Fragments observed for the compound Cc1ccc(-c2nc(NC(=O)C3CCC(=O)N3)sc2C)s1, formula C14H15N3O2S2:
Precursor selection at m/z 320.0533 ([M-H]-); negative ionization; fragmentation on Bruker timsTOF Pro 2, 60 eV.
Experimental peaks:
faint, <5%: 82.0296 [C4H4NO-] 109.0422 [C5H5N2O-] 121.0112 141.0446 160.0216 175.0337 [C9H7N2S-]
moderate, 5-30%: 81.0451 [C4H5N2-] 110.0246 [C5H4NO2-] 125.0348 [C5H5N2O2-] 182.0097 [C8H8NS2-] 193.9961
intense, >30%: 152.0470
